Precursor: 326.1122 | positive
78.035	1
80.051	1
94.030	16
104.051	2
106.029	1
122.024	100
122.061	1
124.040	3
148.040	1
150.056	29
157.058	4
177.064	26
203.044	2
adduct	[M+H]+
candidate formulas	C15H14F3N3O2 (+3.4 ppm), C9H16FN5O7 (+4.8 ppm), C16H20ClNO4 (-9.7 ppm); 57 CHNOPSFCl formulas within 10 ppm
formula	C15H14F3N3O2
precursor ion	C15H15F3N3O2+
smiles	CCOc1ncccc1C(=O)N(CC(F)(F)F)c1ccccn1
instrument	Bruker timsTOF Pro 2
collision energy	40 eV
